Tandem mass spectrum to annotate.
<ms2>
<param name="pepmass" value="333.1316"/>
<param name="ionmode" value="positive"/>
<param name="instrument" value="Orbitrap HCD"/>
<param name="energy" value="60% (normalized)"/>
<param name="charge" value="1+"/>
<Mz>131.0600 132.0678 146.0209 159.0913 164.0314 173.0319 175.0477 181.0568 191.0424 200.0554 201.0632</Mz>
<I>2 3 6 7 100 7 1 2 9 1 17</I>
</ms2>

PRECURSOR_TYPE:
[M+H]+
Neutral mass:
332.1249
What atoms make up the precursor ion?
C17H16F3N4+
Annotate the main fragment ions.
201.0632 C9H8F3N2+; 173.0319 C7H4F3N2+; 159.0913 C10H11N2+; 146.0209 C6H3F3N+
Which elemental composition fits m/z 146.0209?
C6H3F3N+
Give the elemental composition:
C17H15F3N4
Double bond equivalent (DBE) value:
11
Structural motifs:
aniline nitrogen; benzene ring; pyridine; imidazole; trifluoromethyl
Connectivity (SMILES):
c1(N2CC(n3c(C)nc4ccccc43)C2)cc(C(F)(F)F)ccn1
